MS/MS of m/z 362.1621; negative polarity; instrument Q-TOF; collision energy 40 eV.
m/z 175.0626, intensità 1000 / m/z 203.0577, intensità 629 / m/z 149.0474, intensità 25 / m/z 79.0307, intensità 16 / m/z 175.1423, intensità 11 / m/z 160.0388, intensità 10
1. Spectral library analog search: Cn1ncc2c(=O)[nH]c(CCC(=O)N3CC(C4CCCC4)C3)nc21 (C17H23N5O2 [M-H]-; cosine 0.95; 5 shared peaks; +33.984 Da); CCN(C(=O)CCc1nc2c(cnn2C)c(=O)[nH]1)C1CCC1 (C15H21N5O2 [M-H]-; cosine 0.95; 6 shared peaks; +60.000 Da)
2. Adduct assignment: [M-H]-
3. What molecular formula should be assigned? C20H21N5O2
4. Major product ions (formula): 203.0577 C9H7N4O2-, 175.0626 C8H7N4O-
5. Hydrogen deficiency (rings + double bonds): 13
6. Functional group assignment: amide, benzene ring, piperidine, pyrrolidine, pyrazole, pyrimidine
7. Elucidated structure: Cn1ncc2c(=O)[nH]c(CCC(=O)N3CC4CC4(c4ccccc4)C3)nc21
